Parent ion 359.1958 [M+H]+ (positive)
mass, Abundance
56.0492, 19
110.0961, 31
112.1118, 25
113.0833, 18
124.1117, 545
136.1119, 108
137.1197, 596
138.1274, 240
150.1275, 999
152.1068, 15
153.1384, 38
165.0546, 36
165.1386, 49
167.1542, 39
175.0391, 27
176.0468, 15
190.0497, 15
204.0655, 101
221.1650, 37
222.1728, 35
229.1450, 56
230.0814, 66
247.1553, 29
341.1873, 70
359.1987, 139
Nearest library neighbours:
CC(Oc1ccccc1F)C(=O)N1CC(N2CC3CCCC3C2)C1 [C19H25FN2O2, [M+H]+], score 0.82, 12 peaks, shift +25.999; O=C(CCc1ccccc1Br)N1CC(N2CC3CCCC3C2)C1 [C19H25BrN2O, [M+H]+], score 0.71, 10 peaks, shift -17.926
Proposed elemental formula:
C20H26N2O4
Parent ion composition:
C20H27N2O4+
Give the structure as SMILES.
CC(Oc1ccc2c(c1)OCO2)C(=O)N1CC(N2CC3CCCC3C2)C1
Instrument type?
Orbitrap ID-X
Energy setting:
30% (normalized)
